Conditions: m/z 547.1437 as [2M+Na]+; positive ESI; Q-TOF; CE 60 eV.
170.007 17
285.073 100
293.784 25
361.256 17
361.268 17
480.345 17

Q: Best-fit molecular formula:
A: C13H14N2O2S
Q: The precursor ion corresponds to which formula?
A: C26H28N4NaO4S2+
